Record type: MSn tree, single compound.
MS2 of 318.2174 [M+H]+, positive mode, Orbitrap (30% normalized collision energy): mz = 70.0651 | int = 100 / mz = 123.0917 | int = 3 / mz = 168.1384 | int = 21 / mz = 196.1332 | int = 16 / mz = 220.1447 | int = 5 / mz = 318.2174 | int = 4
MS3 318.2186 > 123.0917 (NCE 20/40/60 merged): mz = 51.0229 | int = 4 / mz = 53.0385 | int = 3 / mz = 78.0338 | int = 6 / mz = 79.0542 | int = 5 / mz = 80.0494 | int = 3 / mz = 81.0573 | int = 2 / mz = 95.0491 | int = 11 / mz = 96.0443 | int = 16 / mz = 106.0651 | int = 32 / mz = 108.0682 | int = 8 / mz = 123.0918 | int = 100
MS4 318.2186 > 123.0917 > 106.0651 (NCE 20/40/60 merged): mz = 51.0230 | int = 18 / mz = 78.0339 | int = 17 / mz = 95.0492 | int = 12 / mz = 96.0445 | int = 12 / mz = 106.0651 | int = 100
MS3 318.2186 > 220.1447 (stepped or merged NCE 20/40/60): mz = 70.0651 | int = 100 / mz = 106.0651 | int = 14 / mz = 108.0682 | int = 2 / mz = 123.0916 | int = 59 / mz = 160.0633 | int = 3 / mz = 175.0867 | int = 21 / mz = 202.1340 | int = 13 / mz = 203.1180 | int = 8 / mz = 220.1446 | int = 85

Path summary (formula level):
C18H28N3O2+ -(C11H17NO2)-> C7H11N2+ -(H3N)-> C7H8N+
C18H28N3O2+ -(C6H10O)-> C12H18N3O+
Q: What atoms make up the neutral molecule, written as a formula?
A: C18H27N3O2
Q: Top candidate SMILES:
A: CCc1cccnc1NC(=O)C1CCCN1C(=O)CC(C)(C)C
